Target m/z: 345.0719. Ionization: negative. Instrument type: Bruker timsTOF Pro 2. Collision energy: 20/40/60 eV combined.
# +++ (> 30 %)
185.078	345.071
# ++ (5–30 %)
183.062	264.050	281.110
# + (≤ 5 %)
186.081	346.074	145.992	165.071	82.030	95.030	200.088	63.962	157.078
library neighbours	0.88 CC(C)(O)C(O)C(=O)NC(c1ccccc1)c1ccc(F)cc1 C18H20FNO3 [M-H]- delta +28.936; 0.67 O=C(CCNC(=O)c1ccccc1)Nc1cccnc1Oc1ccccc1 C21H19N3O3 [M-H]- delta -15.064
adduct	[M-H]-
candidate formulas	C17H15FN2O3S (+1.3 ppm), C15H17F3N2S2 (+1.9 ppm), C14H16F2N2O4S (-2.0 ppm); 113 CHNOPSFCl formulas within 10 ppm
formula	C17H15FN2O3S
fragments	264.050 C13H11FNO2S-; 185.078 C13H10F-; 183.062 C13H8F-; 145.992 C4H4NO3S-
smiles	O=S(=O)(Cc1ccon1)NC(c1ccccc1)c1cccc(F)c1
name	N-[(3-fluorophenyl)(phenyl)methyl]-1-(1,2-oxazol-3-yl)methanesulfonamide
